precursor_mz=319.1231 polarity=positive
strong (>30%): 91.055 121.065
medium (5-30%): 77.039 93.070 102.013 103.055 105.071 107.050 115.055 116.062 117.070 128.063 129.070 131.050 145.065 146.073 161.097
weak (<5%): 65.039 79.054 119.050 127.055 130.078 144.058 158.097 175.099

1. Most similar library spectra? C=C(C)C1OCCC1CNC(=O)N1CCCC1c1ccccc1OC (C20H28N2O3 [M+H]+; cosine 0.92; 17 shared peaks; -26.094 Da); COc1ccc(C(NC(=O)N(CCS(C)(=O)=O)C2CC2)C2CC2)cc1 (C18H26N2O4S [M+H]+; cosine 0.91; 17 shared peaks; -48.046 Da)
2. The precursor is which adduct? [M+H]+
3. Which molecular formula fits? C15H18N4O2S
4. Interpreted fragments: 161.097 C11H13O+, 131.050 C9H7O+, 129.070 C10H9+, 128.063 C10H8+, 121.065 C8H9O+, 107.050 C7H7O+, 103.055 C8H7+, 91.055 C7H7+
5. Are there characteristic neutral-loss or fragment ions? 91.055 = benzyl/tropylium, 77.039 = phenyl
6. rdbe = 9
7. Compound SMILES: COc1ccccc1C1CCCN1CC(=O)Nc1nncs1
8. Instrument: Bruker timsTOF Pro 2
9. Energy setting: 60 eV
10. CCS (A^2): 171.8
